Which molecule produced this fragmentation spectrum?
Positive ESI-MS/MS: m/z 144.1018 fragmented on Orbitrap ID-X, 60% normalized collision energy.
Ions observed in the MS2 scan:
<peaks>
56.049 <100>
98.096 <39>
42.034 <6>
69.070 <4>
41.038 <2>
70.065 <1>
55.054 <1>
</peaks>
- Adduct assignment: [M+H]+
- What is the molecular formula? C7H13NO2
- Compound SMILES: CC1CCNC(C(=O)O)C1
